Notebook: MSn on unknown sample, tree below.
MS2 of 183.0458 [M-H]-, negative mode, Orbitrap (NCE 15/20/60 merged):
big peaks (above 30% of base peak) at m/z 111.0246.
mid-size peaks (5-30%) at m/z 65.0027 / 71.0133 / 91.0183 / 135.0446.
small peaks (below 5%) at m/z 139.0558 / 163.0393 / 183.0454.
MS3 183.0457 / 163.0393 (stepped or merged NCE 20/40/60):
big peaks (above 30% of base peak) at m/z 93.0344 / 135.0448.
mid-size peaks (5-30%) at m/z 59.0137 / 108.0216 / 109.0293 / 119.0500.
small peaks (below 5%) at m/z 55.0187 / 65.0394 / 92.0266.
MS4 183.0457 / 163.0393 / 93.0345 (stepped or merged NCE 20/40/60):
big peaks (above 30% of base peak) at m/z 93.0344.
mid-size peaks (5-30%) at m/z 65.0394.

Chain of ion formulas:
C9H8FO3-, minus FH gives C9H7O3-, minus C3H2O2 gives C6H5O-
Elemental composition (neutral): C9H9FO3
Give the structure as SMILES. CC(Oc1ccccc1F)C(=O)O
What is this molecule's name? 2-(2-fluorophenoxy)propanoic acid
